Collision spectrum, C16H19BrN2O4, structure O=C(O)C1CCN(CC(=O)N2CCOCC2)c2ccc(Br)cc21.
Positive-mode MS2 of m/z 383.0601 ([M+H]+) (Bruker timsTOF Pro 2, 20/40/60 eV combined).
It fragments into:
m/z|intensity %|annotation
130.0656|14|C9H8N+
131.0731|12|C9H9N+
143.0734|24|C10H9N+
161.0838|3|C10H11NO+
207.9757|5|C9H7BrN+
209.9916|17|C9H9BrN+
221.9916|77|C10H9BrN+
240.0021|21|C10H11BrNO+
267.9970|100|C11H11BrNO2+
337.0548|30|C15H18BrN2O2+
383.0602|28|C16H20BrN2O4+
